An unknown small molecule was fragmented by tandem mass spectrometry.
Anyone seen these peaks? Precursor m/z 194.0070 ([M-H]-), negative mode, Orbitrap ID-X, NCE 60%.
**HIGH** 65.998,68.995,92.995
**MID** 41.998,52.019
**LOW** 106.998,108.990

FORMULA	C6H4F3NO3
SMILES	Cc1noc(C(F)(F)F)c1C(=O)O
